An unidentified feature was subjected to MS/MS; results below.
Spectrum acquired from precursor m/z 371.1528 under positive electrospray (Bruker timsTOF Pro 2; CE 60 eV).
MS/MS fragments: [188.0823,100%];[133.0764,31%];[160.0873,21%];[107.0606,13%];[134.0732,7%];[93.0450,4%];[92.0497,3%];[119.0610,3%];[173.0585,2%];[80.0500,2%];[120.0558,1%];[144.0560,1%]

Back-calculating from [M+H]+, 371.1528 - 1.0073 yields a neutral mass of 370.1455 Da.
Taking C19H19FN4O3 from the 86 candidates at 10 ppm (+3.8 ppm error, RDBE 12).
How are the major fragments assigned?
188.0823 C10H10N3O+, loss of C9H10FNO2
160.0873 C9H10N3+, loss of C10H10FNO3
Pieces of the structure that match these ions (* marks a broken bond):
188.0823 *C(=O)c1c(C)nn2c(C)cc(C)nc12
160.0873 *c1c(C)nn2c(C)cc(C)nc12
What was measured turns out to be Cc1cc(C)n2nc(C)c(C(=O)NCC(C(=O)O)c3ccc(F)cc3)c2n1, i.e. C19H19FN4O3.
